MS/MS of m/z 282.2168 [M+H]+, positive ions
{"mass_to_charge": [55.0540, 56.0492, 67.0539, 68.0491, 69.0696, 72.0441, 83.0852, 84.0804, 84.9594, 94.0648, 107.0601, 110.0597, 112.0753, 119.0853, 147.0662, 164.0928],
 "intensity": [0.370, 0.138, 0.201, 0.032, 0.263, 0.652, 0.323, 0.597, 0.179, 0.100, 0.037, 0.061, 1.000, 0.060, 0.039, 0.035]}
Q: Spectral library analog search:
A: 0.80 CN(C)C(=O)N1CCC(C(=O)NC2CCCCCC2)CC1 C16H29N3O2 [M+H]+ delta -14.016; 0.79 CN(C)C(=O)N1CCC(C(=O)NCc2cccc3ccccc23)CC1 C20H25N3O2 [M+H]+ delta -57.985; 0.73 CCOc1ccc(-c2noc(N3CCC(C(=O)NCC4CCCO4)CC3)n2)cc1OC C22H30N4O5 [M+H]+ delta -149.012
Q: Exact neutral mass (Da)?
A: 281.2103
Q: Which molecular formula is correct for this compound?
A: C15H27N3O2
Q: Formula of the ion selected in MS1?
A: C15H28N3O2+
Q: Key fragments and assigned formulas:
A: 112.0753 C6H10NO+; 84.0804 C5H10N+; 83.0852 C6H11+; 72.0441 C3H6NO+; 69.0696 C5H9+; 67.0539 C5H7+; 56.0492 C3H6N+; 55.0540 C4H7+
Q: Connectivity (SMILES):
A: CN(C)C(=O)N1CCC(C(=O)NC2CCCCC2)CC1
Q: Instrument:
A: Orbitrap ID-X
Q: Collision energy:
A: 60% (normalized)
